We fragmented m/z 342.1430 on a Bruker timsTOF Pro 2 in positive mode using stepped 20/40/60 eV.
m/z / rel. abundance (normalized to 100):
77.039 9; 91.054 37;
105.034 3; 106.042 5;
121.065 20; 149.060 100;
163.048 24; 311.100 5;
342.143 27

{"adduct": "[M+H]+", "diagnostic_ions": "105.034 = benzoyl, 77.039 = phenyl", "formula": "C16H18F3N3O2", "rdbe": "8", "groups": "amide, methoxy, benzene ring, imidazole, trifluoromethyl", "smiles": "n1(CC(F)(F)F)ccnc1CN(C)C(=O)c1ccc(C)c(OC)c1"}
